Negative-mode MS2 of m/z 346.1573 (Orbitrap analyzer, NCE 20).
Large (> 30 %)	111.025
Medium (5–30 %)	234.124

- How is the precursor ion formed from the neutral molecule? [M-H]-
- Assigned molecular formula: C18H22FN3O3
- In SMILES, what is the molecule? O=C(CCOc1ccccc1F)NC1CC(Cn2ccnc2)CC1O
- Name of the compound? rac-3-(2-fluorophenoxy)-N-[(1R,2R)-2-hydroxy-4-[(1H-imidazol-1-yl)methyl]cyclopentyl]propanamide
